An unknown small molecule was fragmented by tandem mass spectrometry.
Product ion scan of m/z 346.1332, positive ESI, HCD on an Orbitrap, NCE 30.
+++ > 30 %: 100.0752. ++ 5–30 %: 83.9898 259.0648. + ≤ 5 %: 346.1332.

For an [M+H]+ ion, the uncharged species has mass 346.1332 - 1.0073 = 345.1259 Da.
Accurate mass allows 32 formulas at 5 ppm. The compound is C16H19N5O2S (-0.1 ppm, 10 rings plus double bonds).
Annotated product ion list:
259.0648 C12H11N4OS+, loss of morpholine (C4H9NO)
100.0752 C5H10NO+, loss of C11H10N4OS; methylene-morpholinium
Structural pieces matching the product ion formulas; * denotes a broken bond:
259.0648 *Cc1nnc2sc(-c3ccccc3OCC)nn12
100.0752 *CN1CCOCC1
This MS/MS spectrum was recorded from CCOc1ccccc1-c1nn2c(CN3CCOCC3)nnc2s1, which has the formula C16H19N5O2S.
